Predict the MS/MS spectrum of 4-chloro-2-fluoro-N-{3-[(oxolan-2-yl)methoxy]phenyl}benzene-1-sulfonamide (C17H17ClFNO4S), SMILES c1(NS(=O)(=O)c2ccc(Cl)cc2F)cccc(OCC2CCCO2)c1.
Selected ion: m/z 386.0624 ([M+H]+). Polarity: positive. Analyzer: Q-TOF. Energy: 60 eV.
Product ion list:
67.0540[165] "C5H7+"
80.0496[577] "C5H6N+"
81.0342[461]
81.0577[172] "C5H7N+"
85.0649[200] "C5H9O+"
93.0574[156] "C6H7N+"
106.0642[221] "C7H8N+"
109.0495[131]
109.0534[1000]
115.0545[156] "C9H7+"
146.0620[179]
CCS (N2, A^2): 188.8
